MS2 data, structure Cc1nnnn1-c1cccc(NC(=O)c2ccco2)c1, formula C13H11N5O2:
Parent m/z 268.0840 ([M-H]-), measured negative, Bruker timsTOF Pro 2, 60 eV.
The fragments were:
#m/z;Intensity;ion
158.0355;100;
129.0452;76;
115.0290;65;
104.0383;58;
172.0513;54;
168.0562;51;
145.0637;44;
144.0563;34;C8H6N3-
67.0187;30;C4H3O-
157.0394;18;
155.0473;18;
156.0556;17;
196.0512;16;
182.0712;12;
88.0190;11;C6H2N-
118.0409;11;
129.0333;11;
91.0308;10;
141.0439;10;
171.0438;10;C11H7O2-
CCS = 161.7
